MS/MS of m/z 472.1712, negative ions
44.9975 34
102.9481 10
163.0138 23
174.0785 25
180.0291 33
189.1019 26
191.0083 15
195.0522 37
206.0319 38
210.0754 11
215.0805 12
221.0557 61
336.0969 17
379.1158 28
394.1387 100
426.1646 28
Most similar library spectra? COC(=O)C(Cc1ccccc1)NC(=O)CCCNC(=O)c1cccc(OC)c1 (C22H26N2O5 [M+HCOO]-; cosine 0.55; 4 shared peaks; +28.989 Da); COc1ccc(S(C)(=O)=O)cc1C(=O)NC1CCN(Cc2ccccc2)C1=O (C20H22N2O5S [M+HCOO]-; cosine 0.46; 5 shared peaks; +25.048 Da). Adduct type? [M+HCOO]-. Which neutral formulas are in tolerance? C16H34N3O4PS2 (+0.4 ppm), C15H22FN9O5 (+0.5 ppm), C22H25N3O6 (-3.1 ppm), C18H35ClNO4PS (+4.0 ppm); 73 CHNOPSFCl formulas within 5 ppm. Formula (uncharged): C22H25N3O6. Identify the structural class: Benzenoids > Benzene and substituted derivatives > Benzoic acids and derivatives. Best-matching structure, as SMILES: COC(=O)c1cc(OC)c(OC)cc1NC(=O)NCCc1c[nH]c2ccc(OC)cc12. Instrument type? Orbitrap ID-X, MSn scans merged into one pseudo-MS2. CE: NCE 15/20/40/60 merged.
